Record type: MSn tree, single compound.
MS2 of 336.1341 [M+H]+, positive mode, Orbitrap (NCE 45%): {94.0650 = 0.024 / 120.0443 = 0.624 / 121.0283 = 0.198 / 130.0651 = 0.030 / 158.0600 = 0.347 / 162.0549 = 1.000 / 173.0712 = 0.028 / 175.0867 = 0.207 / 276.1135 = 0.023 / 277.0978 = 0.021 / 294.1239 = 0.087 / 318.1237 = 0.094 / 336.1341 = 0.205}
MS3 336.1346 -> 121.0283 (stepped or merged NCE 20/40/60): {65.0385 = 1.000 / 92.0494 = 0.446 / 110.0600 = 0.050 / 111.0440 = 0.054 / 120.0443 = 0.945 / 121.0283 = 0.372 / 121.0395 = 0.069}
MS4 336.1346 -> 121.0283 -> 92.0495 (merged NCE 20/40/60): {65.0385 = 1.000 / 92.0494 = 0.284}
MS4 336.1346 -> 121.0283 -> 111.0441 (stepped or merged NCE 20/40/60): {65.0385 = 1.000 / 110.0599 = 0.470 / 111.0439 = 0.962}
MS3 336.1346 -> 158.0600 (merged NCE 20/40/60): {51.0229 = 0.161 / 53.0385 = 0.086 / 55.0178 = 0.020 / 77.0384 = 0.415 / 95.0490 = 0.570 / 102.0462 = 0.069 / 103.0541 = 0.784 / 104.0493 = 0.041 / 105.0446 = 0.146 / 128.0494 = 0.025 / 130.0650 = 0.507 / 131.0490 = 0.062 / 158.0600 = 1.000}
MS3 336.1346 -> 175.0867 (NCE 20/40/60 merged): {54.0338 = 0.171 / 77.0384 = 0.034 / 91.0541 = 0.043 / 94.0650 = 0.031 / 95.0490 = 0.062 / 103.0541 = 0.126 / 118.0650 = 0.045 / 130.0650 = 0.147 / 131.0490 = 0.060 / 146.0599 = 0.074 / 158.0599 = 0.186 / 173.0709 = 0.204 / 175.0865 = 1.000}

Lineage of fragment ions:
C19H18N3O3+ -(C9H10N2O2)-> C10H8NO+
C19H18N3O3+ -(C9H7NO2)-> C10H11N2O+
- Neutral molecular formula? C19H17N3O3
- Which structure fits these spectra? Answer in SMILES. CC(=O)Nc1ccc(C(=O)NCc2cncc(-c3ccco3)c2)cc1
